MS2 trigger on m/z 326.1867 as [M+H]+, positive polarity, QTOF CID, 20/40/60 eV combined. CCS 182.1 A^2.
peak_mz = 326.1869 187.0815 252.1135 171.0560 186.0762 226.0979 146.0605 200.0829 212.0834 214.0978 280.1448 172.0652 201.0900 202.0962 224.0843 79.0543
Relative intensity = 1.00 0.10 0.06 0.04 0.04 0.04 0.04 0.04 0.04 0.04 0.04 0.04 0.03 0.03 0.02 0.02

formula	C19H23N3O2
smiles	COc1ccccc1-c1ccc(N2CC3CCC2C(CO)C3)nn1
